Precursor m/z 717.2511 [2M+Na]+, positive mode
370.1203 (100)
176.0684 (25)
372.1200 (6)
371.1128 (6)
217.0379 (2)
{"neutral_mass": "347.1304", "formula": "C17H21N3O3S", "fragments": "176.0684 C8H11NNaO2+", "groups": "amide; furan; thiazole", "smiles": "Cc1cc(-c2csc(NC(=O)C(C)NC(=O)C3CCC3)n2)c(C)o1", "instrument": "Bruker timsTOF Pro 2", "collision_energy": "60 eV", "ccs": "258.5"}
